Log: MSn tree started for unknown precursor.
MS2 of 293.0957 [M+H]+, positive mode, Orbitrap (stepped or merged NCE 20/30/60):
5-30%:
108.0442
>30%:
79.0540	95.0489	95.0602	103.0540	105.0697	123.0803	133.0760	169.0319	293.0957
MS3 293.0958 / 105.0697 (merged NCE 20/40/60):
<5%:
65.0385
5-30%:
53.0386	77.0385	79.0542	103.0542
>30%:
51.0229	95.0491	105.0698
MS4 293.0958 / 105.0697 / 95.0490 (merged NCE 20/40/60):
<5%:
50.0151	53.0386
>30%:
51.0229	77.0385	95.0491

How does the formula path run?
C14H17N2O3S+, minus C6H8N2O3S gives C8H9+
- Based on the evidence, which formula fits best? C14H16N2O3S
- Top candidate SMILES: Cc1ccc(S(=O)(=O)Nc2nocc2C2CC2)cc1C
